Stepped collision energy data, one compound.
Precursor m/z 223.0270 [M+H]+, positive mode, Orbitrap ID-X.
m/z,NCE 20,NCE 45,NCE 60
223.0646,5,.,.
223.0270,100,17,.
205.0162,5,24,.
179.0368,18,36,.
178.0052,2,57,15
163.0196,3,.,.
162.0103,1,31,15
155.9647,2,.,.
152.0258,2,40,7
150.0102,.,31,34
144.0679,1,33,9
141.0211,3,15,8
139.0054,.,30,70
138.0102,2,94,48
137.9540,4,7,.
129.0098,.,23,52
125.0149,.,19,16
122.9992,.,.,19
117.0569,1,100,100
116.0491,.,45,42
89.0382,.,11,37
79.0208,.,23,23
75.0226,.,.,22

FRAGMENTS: 205.0162 C10H6ClN2O+; 179.0368 C9H8ClN2+; 162.0103 C9H5ClN+; 144.0679 C9H8N2+; 125.0149 C7H6Cl+; 75.0226 C6H3+
FORMULA: C10H7ClN2O2
SMILES: O=C(O)c1cnn(-c2ccccc2Cl)c1
